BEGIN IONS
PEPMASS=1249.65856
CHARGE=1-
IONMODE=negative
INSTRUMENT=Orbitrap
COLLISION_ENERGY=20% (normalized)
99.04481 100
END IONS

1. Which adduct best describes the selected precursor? [M+HCOO]-
2. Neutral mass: 1204.6605
3. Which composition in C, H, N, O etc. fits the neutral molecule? C60H100O24
4. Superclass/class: Steroids and steroid derivatives / Steroidal glycosides
5. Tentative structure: CC=C(C)C(=O)OC(C)C1CCC2(O)C3CCC4CC(OC5CC(OC)C(OC6CC(OC)C(OC7CC(OC)C(OC8OC(C)C(OC9OC(CO)C(O)C(O)C9O)C(OC)C8O)C(C)O7)C(C)O6)C(C)O5)CCC4(C)C3C(O)C(O)C12C
